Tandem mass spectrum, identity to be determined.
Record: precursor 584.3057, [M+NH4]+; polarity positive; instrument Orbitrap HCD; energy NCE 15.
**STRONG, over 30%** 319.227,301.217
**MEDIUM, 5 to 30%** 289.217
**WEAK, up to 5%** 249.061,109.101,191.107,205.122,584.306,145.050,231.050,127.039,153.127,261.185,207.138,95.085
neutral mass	566.2727
precursor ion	C29H46NO11+
fragments	319.227 C20H31O3+; 301.217 C20H29O2+; 289.217 C19H29O2+; 249.061 C9H13O8+; 109.101 C8H13+
formula	C29H42O11
rdbe	9
class	Prenol lipids / Terpene glycosides
groups	carboxylic acid, ester, lactone, alcohol, glycoside
smiles	C=C1CCC2C(C)(COC3OC(COC(=O)CC(=O)O)C(O)C(O)C3O)CCCC2(C)C1CCC1=CCOC1=O
